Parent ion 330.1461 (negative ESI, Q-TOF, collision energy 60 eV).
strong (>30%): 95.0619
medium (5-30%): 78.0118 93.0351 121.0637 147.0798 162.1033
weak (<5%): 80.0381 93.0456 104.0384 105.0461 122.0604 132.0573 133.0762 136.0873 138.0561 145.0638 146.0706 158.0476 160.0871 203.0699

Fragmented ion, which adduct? [M-H]-. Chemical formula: C17H21N3O4. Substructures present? carboxylic acid; amide; pyrrolidine; furan; pyrazole. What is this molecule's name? 5-[2-(1,5-dimethyl-1H-pyrazol-4-yl)pyrrolidine-1-carbonyl]-2-ethylfuran-3-carboxylic acid. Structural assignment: C1CCC(c2cnn(C)c2C)N1C(=O)c1cc(C(=O)O)c(CC)o1.
